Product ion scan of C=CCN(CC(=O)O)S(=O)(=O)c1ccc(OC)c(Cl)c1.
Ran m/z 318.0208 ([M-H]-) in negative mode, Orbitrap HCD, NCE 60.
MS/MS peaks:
63.9619 Th / 18 "O2S-"; 64.9697 Th / 45 "HO2S-"; 111.0002 Th / 100 "C6H4Cl-"; 117.9962 Th / 3 "C3H4NO2S-"; 125.9872 Th / 9
126.9951 Th / 5 "C6H4ClO-"; 138.9951 Th / 3 "C7H4ClO-"; 141.0107 Th / 9 "C7H6ClO-"; 141.9821 Th / 20; 153.0106 Th / 5
154.9899 Th / 13; 189.9488 Th / 6 "C6H3ClO3S-"; 204.9724 Th / 22 "C7H6ClO3S-"
